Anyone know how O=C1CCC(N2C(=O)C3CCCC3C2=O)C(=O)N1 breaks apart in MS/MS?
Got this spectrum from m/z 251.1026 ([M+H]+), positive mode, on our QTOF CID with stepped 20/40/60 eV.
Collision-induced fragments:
Abundant (> 30 %) | 206.0824 [C11H12NO3+], 178.0877 [C10H12NO2+]
Less abundant (5–30 %) | 223.1085 [C11H15N2O3+], 150.0917 [C9H12NO+], 84.0450 [C4H6NO+], 82.0298 [C4H4NO+]
Low abundance (≤ 5 %) | 251.1012 [C12H15N2O4+], 95.0499 [C6H7O+]
